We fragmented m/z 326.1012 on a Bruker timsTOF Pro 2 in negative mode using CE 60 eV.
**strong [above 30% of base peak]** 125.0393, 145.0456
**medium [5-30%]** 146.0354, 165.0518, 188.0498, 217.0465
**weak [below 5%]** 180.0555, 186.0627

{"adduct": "[M-H]-", "formula": "C16H16F3NO3", "precursor_ion": "C16H15F3NO3-", "smiles": "O=C(O)C1CCN(C(=O)C2CC2c2ccc(C(F)(F)F)cc2)C1"}
